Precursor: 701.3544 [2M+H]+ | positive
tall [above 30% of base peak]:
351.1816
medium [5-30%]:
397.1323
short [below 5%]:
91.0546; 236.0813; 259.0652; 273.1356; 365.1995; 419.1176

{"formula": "C20H22N4O2", "fragments": "351.1816 C20H23N4O2+", "name": "1-benzyl-N-(4-hydroxycyclohexyl)-1H-pyrazolo[3,4-b]pyridine-5-carboxamide", "smiles": "O=C(NC1CCC(O)CC1)c1cnc2c(cnn2Cc2ccccc2)c1", "instrument": "Bruker timsTOF Pro 2", "collision_energy": "20/40/60 eV combined", "ccs": "261.0"}
